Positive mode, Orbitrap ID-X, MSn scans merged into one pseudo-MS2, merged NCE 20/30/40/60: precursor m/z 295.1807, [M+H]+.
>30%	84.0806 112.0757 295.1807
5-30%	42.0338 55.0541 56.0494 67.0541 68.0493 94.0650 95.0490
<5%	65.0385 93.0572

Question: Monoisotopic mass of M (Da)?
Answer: 294.1732
Question: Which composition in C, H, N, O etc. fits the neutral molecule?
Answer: C19H22N2O
Question: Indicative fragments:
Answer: 84.0806 = tetrahydropyridinium (piperidine type)
Question: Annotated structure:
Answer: O=C(Nc1ccccc1Cc1ccccc1)C1CCNCC1
